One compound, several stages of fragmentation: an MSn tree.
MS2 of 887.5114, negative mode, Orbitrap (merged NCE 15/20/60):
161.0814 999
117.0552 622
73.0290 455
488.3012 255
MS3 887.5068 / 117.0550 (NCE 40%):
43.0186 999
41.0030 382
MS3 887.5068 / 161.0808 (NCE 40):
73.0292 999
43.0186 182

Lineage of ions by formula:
C44H75N2O16-, minus C39H66N2O13 gives C5H9O3-
C44H75N2O16-, minus C37H62N2O12 gives C7H13O4-
Q: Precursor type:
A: [M+HCOO]-
Q: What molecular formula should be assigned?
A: C43H74N2O14
Q: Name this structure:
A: Spiramycin
Q: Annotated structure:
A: C1(OC2C=CC=CCC(C)OC(=O)CC(O)C(OC)C(OC3OC(C)C(OC4CC(C)(O)C(O)C(C)O4)C(N(C)C)C3O)C(CC=O)CC2C)CCC(N(C)C)C(C)O1
